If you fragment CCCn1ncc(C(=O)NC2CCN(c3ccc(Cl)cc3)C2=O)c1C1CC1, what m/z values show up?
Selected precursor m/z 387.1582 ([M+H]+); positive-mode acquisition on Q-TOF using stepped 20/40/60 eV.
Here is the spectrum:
strong [over 30%]:
149.1082 [C9H13N2+],177.1034
medium [5 to 30%]:
80.0504,107.0612 [C6H7N2+],135.0562
weak [up to 5%]:
387.1595 [C20H24ClN4O2+]
